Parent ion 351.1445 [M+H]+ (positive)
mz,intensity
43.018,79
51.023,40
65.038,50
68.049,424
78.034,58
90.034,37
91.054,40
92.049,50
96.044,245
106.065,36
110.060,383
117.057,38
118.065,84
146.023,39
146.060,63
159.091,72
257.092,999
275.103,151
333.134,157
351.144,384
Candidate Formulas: C14H19ClN8O (+0.5 ppm), C19H18N4O3 (-1.9 ppm), C10H20FN8O3P (-2.2 ppm); 38 CHNOPSFCl formulas within 5 ppm
Formula: C19H18N4O3
Groups: amide; benzene ring; pyridine
Smiles: Cc1noc(C)c1CC(=O)Nc1cccc(C(=O)Nc2ccccn2)c1
Name: 3-[2-(3,5-dimethyl-1,2-oxazol-4-yl)acetamido]-N-(pyridin-2-yl)benzamide
Instrument: Orbitrap ID-X, MSn scans merged into one pseudo-MS2
Collision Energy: NCE 20/30/40/60 merged
